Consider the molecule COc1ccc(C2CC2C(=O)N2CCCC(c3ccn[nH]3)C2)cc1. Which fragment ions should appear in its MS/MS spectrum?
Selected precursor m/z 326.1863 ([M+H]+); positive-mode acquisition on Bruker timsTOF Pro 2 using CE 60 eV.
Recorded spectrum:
(81.0451 172) <C4H5N2+>
(91.0545 425) <C7H7+>
(104.0620 125) <C8H8+>
(114.0467 257) <C9H6+>
(115.0550 622) <C9H7+>
(123.0923 196) <C7H11N2+>
(127.0550 146) <C10H7+>
(128.0626 155) <C10H8+>
(131.0498 646) <C9H7O+>
(132.0573 712) <C7H6N3+>
(142.0419 595) <C8H4N3+>
(144.0574 258) <C8H6N3+>
(147.0807 155) <C10H11O+>
(152.1186 166) <C8H14N3+>
(157.0652 269) <C11H9O+>
(160.0527 999) <C8H6N3O+>
Collision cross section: 183.1
